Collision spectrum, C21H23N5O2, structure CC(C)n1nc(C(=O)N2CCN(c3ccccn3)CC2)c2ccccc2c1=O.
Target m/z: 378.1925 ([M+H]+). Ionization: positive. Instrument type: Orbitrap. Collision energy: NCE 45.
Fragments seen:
```
117.0447 [2]
121.0760 [9]
130.0287 [100]
145.0397 [42]
146.0237 [3]
162.1026 [3]
163.0503 [23]
164.1184 [2]
172.0507 [3]
173.0347 [14]
187.0868 [2]
191.0452 [95]
215.0817 [15]
216.0771 [12]
233.0923 [62]
258.1239 [6]
```
